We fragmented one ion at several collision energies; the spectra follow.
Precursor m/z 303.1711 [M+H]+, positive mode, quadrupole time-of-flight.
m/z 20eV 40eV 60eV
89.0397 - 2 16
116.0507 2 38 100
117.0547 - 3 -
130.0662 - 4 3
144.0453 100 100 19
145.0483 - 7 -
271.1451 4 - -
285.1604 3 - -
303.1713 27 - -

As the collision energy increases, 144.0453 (C9H6NO+) gives way to 116.0507 (C8H6N+) as the dominant ion.
Chemical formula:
C17H22N2O3
Enter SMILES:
c1c(C(=O)N2CC(COC)OC(C)(C)C2)ccc2[nH]ccc12
